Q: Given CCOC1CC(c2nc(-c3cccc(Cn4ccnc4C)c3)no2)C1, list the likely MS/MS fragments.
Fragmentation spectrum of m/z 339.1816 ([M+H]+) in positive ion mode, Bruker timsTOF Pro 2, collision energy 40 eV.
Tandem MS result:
m/z 185.0713 100.0 <C11H9N2O+>; 257.1289 36.5 <C15H17N2O2+>; 116.0499 5.2; 131.0608 4.3 <C8H7N2+>; 132.0447 4.0
Ion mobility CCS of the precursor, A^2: 192.4
